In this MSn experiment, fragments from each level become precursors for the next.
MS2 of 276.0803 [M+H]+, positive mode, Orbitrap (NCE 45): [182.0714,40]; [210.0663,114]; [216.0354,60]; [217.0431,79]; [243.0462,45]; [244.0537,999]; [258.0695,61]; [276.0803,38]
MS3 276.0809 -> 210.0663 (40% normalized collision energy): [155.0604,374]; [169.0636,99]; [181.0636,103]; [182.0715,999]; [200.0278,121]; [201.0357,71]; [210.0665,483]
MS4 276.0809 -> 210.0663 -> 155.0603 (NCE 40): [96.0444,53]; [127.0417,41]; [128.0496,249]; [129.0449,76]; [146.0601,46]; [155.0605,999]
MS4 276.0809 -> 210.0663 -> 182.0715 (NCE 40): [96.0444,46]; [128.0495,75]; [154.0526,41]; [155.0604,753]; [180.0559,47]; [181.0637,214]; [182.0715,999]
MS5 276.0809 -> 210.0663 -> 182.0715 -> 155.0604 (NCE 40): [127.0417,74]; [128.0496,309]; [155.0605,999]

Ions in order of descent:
C13H14N3O2S+ -(CH6OS)-> C12H8N3O+ -(C2HNO)-> C10H7N2+
C13H14N3O2S+ -(CH6OS)-> C12H8N3O+ -(CO)-> C11H8N3+ -(CHN)-> C10H7N2+
Formula	C13H13N3O2S
Smiles	COc1cc(-c2ccccn2)nc(C=NO)c1SC
Name	Collismycin A
Main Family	Streptomycetaceae
